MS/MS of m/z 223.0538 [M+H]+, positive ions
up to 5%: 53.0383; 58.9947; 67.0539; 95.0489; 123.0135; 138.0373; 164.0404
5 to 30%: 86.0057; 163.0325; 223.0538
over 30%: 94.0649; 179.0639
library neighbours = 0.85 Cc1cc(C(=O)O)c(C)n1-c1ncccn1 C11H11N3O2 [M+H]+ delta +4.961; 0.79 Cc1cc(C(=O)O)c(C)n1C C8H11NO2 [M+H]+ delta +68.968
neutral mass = 222.0463
candidate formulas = C10H10N2O2S (+1.0 ppm), C9H12ClFO3 (+2.8 ppm), C8H12FO4P (+3.6 ppm); 8 CHNOPSFCl formulas within 5 ppm
formula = C10H10N2O2S
fragments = 179.0639 C9H11N2S+, 164.0404 C8H8N2S+, 163.0325 C8H7N2S+, 94.0649 C6H8N+, 86.0057 C3H4NS+
smiles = c1(C)cc(C(=O)O)c(C)n1-c1nccs1
instrument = Orbitrap ID-X
collision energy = NCE 15/20/60 merged
